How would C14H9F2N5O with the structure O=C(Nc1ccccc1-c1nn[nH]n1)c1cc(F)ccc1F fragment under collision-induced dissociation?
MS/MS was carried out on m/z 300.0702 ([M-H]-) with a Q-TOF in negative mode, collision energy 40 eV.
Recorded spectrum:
224.052 [216]
223.044 [86]
204.046 [169]
176.051 [186]
143.025 [166]
113.021 [999]
93.016 [749]
73.009 [48]
